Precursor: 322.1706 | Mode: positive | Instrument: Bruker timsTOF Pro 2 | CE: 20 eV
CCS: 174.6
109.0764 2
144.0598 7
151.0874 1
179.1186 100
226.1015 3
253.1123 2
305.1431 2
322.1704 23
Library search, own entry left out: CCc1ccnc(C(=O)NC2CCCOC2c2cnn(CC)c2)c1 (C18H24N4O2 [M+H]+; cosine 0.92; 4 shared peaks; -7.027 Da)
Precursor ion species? [M+H]+
Which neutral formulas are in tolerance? C12H21F6N3 (-2.0 ppm), C15H23N5OS (+3.1 ppm), C14H27NO5S (+7.3 ppm); 26 CHNOPSFCl formulas within 10 ppm
Deduce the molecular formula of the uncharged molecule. C15H23N5OS
Can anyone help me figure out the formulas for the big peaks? 226.1015 C10H16N3OS+, 179.1186 C10H15N2O+, 144.0598 C5H10N3S+
Connectivity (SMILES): CCn1cc(C2OCCCC2Nc2nc(C(C)C)ns2)cn1
